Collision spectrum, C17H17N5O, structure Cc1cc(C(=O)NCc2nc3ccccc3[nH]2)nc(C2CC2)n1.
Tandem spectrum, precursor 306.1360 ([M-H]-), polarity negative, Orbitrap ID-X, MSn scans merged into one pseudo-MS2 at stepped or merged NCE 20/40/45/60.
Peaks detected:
# m/z (Th),rel_int,annotation
41.0143,0.04,
41.9983,0.38,CNO-
117.0458,0.41,C7H5N2-
144.0566,0.14,C8H6N3-
147.0563,0.18,C8H7N2O-
172.0514,0.10,C9H6N3O-
176.0828,0.09,C9H10N3O-
306.1349,1.00,C17H16N5O-
